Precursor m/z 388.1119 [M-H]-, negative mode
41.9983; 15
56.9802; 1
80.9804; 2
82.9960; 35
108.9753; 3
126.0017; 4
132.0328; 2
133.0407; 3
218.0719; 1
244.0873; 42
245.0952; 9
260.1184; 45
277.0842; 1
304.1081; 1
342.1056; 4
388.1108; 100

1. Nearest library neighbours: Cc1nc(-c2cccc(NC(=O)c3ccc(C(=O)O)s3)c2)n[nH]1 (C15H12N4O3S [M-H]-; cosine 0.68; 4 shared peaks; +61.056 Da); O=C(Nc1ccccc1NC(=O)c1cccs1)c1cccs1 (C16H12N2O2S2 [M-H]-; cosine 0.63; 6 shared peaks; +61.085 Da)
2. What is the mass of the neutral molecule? 389.1198
3. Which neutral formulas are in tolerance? C22H19N3O2S (-1.6 ppm), C17H19F4N3OS (+1.7 ppm), C13H21FN7O2PS (-1.9 ppm), C14H18ClF2N7O2 (+3.4 ppm), C14H26ClF2N3OS2 (+4.6 ppm); 68 CHNOPSFCl formulas within 5 ppm
4. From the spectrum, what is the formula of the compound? C22H19N3O2S
5. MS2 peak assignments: 260.1184 C17H14N3-, 244.0873 C16H10N3-, 82.9960 C4H3S-
6. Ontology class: Benzene and substituted derivatives / Anilides
7. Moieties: amide; benzene ring; thiophene
8. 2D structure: CC(C)c1ccc(NC(=O)c2cccs2)c(-c2nc3ccccc3[nH]c2=O)c1
9. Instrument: Orbitrap ID-X, MSn scans merged into one pseudo-MS2
10. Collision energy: NCE 20/40/45/60 merged
